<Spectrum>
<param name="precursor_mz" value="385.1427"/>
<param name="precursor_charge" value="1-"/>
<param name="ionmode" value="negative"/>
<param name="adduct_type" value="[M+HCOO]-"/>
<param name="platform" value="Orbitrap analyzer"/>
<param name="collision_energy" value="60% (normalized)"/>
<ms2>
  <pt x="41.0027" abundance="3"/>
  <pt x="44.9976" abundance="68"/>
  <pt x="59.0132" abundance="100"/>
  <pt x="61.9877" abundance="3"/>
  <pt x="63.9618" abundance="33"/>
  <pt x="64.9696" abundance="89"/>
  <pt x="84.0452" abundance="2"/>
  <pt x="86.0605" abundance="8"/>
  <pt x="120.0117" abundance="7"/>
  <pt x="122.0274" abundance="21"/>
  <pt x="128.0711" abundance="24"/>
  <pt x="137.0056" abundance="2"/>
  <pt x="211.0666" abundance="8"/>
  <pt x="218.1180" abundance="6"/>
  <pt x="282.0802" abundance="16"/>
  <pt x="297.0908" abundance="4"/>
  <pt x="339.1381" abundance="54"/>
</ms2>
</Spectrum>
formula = C16H24N2O4S
smiles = CCCNS(=O)(=O)c1ccc(CCC(=O)N2CCOCC2)cc1
